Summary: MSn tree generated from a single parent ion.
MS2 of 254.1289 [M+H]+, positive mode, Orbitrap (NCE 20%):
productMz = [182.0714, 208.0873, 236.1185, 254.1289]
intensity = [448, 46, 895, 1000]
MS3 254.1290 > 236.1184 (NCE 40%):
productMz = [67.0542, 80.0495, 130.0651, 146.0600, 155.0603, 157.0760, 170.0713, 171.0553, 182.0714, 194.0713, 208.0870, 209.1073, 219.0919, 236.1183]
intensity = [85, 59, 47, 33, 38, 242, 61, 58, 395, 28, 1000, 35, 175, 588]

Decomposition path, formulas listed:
C15H16N3O+ -(H2O)-> C15H14N3+
{"formula": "C15H15N3O", "smiles": "N#Cc1cc2ccccc2nc1N1CCC(O)CC1"}
